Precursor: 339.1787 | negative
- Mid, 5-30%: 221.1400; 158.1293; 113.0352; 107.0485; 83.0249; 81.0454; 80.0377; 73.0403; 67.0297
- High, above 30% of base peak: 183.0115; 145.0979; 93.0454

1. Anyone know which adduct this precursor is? [M-H]-
2. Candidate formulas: C14H24N6O4 (+0.2 ppm), C19H26F2O3 (+2.9 ppm), C13H28N2O8 (+4.1 ppm); 18 CHNOPSFCl formulas within 5 ppm
3. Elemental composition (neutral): C14H24N6O4
4. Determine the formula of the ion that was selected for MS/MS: C14H23N6O4-
5. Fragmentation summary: 221.1400 C11H17N4O-; 158.1293 C7H16N3O-; 145.0979 C6H13N2O2-; 113.0352 C4H5N2O2-; 93.0454 C5H5N2-; 81.0454 C4H5N2-; 73.0403 C2H5N2O-; 67.0297 C3H3N2-
6. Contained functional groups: carboxylic acid; amide; primary amine; imidazole
7. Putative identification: Glycylhistidyllysine
8. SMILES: NCCCCC(NC(=O)C(Cc1cnc[nH]1)NC(=O)CN)C(=O)O
9. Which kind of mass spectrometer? Orbitrap ID-X
10. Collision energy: NCE 60%
